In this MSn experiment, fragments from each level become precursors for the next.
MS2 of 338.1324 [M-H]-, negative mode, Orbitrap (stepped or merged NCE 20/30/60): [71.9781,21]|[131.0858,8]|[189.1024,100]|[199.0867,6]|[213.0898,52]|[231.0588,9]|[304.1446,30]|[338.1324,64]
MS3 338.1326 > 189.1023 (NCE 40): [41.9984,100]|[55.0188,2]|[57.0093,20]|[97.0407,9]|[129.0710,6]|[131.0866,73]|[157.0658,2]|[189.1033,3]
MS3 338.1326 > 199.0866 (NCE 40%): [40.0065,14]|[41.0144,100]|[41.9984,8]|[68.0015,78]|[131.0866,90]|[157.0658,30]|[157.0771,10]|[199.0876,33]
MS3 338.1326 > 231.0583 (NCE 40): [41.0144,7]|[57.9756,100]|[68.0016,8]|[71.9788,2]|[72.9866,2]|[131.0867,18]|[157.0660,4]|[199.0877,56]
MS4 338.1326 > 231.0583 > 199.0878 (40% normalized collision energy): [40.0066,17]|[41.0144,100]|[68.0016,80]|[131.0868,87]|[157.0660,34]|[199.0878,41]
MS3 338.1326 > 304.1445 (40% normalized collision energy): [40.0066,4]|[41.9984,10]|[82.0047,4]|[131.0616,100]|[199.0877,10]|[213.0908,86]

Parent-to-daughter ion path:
C19H20N3OS- -(C8H7NS)-> C11H13N2O-
C19H20N3OS- -(C7H9N)-> C12H11N2OS- -(S)-> C12H11N2O-
C19H20N3OS- -(H2S)-> C19H18N3O-
formula	C19H21N3OS
smiles	Cc1ccc(C2CC2C(=O)NNC(=S)NCc2ccccc2)cc1
name	N-benzyl-2-{[2-(4-methylphenyl)cyclopropyl]carbonyl}hydrazinecarbothioamide
